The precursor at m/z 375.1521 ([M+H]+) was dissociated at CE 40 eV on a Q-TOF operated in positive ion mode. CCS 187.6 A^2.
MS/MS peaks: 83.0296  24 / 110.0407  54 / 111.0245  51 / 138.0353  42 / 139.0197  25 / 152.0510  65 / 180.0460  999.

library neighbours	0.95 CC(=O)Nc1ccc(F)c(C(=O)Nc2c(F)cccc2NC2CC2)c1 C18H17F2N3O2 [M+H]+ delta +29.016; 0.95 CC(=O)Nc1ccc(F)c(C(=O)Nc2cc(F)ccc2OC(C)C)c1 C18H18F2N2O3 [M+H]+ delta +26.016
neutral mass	374.1442
candidate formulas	C20H20F2N2O3 (+1.7 ppm), C20H20F6 (-5.6 ppm), C28H19F (-6.0 ppm), C26H18N2O (+7.8 ppm); 101 CHNOPSFCl formulas within 10 ppm
formula	C20H20F2N2O3
smiles	Fc1ccc(NC(C)=O)cc1C(=O)N1CCC(O)(Cc2ccc(F)cc2)C1
